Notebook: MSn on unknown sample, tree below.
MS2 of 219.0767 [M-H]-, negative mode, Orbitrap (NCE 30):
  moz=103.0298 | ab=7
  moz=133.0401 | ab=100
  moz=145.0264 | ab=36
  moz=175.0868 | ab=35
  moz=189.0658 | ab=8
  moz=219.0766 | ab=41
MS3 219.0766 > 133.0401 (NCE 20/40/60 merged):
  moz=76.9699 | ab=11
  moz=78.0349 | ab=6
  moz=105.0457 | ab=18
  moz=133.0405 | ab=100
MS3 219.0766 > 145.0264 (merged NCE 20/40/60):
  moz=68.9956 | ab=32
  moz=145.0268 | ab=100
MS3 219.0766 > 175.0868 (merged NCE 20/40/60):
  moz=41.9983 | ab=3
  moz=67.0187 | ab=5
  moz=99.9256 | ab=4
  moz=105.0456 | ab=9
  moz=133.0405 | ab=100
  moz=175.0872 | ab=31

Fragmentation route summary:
C11H11N2O3- -(C4H6O2)-> C7H5N2O-
C11H11N2O3- -(CO2)-> C10H11N2O-
Elemental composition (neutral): C11H12N2O3
Deduced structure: O=C(O)C1CC(=O)N(Cc2ccccn2)C1
